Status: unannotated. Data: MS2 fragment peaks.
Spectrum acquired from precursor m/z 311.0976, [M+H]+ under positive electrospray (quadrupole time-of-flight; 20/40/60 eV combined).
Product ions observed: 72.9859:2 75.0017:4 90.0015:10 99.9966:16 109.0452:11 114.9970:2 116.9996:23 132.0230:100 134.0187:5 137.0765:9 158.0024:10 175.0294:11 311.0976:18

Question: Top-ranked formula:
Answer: C13H15FN4O2S
Question: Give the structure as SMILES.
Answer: COc1nnc(NC(=O)NC(C)(C)c2cccc(F)c2)s1
